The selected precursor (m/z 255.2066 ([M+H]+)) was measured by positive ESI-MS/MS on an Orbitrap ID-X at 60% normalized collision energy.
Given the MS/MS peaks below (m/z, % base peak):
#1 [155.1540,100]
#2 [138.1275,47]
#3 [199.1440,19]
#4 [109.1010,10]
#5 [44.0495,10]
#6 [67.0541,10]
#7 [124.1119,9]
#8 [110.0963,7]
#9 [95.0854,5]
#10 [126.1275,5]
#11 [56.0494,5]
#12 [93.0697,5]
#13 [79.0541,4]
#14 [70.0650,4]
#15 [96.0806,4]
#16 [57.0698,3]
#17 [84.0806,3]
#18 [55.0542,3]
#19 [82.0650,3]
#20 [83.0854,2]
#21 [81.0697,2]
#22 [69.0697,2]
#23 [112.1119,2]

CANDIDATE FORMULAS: C14H26N2O2 (-0.4 ppm)
FORMULA: C14H26N2O2
FRAGMENTS: 199.1440 C10H19N2O2+; 155.1540 C9H19N2+; 138.1275 C9H16N+
GROUPS: secondary amine; carbamate; piperidine
SMILES: CC(C)(C)OC(=O)N1CCC2(CCCNC2)CC1
